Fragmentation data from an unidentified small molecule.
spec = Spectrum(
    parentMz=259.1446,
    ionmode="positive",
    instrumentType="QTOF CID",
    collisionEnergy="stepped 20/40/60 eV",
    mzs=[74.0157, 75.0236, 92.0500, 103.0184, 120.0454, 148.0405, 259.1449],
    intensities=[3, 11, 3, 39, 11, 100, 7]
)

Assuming [M+H]+, what neutral mass results? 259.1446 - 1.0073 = 258.1373 Da.
13 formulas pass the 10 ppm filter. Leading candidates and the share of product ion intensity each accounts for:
C8H18N8S -0.7 ppm, 77%
C15H18N2O2 +1.9 ppm, 100%
C10H19ClN6 +5.2 ppm, 92%
Most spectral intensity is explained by C15H18N2O2; it sits at +1.9 ppm with RDBE 8.
Main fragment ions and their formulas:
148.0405 C8H6NO2+, loss of C7H13N
120.0454 C7H6NO+, loss of C8H13NO
103.0184 C7H3O+, loss of C8H16N2O
92.0500 C6H6N+, loss of C9H13NO2
75.0236 C6H3+, loss of C9H16N2O2
Formula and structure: C15H18N2O2; CC1(C2(NC(=O)c3ccc(C(N)=O)cc3)CC2)CC1
